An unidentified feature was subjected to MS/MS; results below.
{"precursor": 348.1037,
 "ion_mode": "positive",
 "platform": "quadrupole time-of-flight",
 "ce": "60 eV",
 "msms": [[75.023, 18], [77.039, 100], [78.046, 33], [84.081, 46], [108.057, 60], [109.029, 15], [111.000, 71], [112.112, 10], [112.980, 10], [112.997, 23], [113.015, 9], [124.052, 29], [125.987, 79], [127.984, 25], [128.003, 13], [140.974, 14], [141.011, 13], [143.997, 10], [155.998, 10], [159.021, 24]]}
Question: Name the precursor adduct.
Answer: [M+H]+
Question: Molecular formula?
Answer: C15H22ClNO4S
Question: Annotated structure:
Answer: CCC1CCCCN1S(=O)(=O)c1cc(OC)c(Cl)cc1OC
